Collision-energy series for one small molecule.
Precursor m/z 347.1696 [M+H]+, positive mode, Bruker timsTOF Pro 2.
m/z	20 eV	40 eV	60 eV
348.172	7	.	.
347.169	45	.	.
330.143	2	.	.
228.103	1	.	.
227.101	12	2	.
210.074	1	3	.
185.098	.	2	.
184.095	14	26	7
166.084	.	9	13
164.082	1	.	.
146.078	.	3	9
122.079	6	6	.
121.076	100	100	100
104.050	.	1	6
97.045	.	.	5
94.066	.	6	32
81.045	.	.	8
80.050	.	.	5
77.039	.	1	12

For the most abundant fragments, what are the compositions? 227.101 C8H14F3N2O2+, 184.095 C7H13F3NO+, 166.084 C7H11F3N+, 121.076 C7H9N2+, 94.066 C6H8N+. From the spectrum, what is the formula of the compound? C15H21F3N4O2. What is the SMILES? O=C(NC1CCCc2cn[nH]c21)N1CCCC(O)(C(F)(F)F)CC1. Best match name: 4-hydroxy-N-(4,5,6,7-tetrahydro-1H-indazol-7-yl)-4-(trifluoromethyl)azepane-1-carboxamide.
